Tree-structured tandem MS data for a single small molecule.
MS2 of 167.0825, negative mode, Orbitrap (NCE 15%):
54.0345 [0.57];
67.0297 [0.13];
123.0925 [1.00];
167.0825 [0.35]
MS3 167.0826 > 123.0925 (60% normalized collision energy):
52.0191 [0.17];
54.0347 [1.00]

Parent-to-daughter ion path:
C8H11N2O2- -(CO2)-> C7H11N2-
Adduct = [M-H]-
Formula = C8H12N2O2
Smiles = CC(C)c1cc(C(=O)O)n(C)n1
